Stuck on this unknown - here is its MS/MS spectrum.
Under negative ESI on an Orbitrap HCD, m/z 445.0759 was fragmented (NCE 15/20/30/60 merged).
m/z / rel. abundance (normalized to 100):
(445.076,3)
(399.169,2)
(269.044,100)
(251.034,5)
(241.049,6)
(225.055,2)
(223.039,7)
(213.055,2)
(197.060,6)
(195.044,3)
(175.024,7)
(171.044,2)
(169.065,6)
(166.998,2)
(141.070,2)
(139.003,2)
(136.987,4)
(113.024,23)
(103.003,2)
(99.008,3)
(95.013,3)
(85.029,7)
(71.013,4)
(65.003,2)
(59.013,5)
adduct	[M-H]-
formula	C21H18O11
np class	Shikimates and Phenylpropanoids > Flavonoids
smiles	O=C(O)C1OC(Oc2cc3oc(-c4ccccc4)cc(=O)c3c(O)c2O)C(O)C(O)C1O
name	Baicalin
